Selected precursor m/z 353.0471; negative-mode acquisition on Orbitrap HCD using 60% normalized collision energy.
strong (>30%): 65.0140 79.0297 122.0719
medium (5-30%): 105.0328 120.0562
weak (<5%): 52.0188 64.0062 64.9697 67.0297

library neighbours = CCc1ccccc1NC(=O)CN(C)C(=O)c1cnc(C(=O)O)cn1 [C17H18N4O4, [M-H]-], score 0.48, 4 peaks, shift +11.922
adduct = [M-H]-
formula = C14H15ClN4O3S
fragments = 122.0719 C6H8N3-, 120.0562 C6H6N3-, 105.0328 C5H3N3-, 79.0297 C4H3N2-, 65.0140 C3HN2-
groups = amide; sulfonamide; benzene ring; pyrazole; aryl chloride
smiles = Cc1ccc(Cl)cc1NC(=O)c1cc2n(n1)CCN(C)S2(=O)=O
